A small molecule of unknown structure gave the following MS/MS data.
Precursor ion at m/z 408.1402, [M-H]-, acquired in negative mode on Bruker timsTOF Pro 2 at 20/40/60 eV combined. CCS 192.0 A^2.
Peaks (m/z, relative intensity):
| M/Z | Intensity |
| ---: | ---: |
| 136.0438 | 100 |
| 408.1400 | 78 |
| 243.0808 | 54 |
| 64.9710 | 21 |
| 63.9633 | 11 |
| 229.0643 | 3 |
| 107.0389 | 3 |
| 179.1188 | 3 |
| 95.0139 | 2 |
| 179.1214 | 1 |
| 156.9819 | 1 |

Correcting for [M-H]-, the parent compound comes out at 408.1402 + 1.0073 = 409.1475 Da.
Elemental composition C19H24FN3O4S (+0.8 ppm, RDBE 9), picked from 148 formulas within 10 ppm.
Fragment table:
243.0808 C10H15N2O3S-, loss of C9H8FNO
229.0643 C9H13N2O3S-, loss of C10H10FNO
136.0438 C4H10NO2S-, loss of C15H13FN2O2
64.9710 HO2S-, loss of C19H22FN3O2
63.9633 O2S-, loss of C19H23FN3O2
Spectrum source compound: CCN(CC)S(=O)(=O)c1ccc(=O)n(CC(=O)NCCc2ccc(F)cc2)c1, C19H24FN3O4S.
